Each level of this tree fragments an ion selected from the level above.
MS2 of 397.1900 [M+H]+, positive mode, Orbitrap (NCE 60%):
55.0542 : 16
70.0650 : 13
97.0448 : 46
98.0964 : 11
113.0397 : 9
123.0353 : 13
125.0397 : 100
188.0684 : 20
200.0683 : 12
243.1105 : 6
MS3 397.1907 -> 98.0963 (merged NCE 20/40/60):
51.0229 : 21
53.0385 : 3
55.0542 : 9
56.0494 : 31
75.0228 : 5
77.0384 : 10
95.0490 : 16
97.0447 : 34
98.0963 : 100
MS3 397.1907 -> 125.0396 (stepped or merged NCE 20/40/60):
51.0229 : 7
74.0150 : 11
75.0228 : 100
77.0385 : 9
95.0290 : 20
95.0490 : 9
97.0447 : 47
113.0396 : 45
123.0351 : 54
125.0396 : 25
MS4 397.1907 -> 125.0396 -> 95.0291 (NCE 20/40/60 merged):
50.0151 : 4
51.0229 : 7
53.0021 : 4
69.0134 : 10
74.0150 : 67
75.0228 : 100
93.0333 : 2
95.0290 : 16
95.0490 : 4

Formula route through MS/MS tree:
C21H25F4N2O+ -(C15H13F4NO)-> C6H12N+
C21H25F4N2O+ -(C14H19F3N2)-> C7H6FO+ -(CH2O)-> C6H4F+
Q: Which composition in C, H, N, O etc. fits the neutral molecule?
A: C21H24F4N2O
Q: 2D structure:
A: Fc1ccc(OCCCCN2CCN(c3cccc(C(F)(F)F)c3)CC2)cc1
